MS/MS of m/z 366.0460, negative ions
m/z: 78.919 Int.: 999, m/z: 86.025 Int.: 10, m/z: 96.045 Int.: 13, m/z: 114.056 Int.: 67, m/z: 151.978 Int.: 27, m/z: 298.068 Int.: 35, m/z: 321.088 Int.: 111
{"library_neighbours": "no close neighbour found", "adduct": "[M-H]-", "formula": "C15H18BrN3O3", "fragments": "78.919 Br-", "diagnostic_ions": "78.919 = bromide", "smiles": "CC1Cc2c(C(=O)N(C)Cc3ccc(Br)o3)n[nH]c2C(C)O1", "instrument": "Bruker timsTOF Pro 2", "collision_energy": "stepped 20/40/60 eV", "ccs": "194.2"}
